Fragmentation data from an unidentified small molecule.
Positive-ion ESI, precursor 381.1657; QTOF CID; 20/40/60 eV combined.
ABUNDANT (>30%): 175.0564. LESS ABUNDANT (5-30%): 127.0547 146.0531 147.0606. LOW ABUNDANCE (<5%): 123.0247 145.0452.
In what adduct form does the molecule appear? [M+H]+. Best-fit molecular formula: C19H25FN2O3S. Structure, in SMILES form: CN(CC1CCCN(Cc2ccc(-c3ccc(F)cc3)o2)C1)S(C)(=O)=O. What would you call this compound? N-[(1-{[5-(4-fluorophenyl)furan-2-yl]methyl}piperidin-3-yl)methyl]-N-methylmethanesulfonamide.
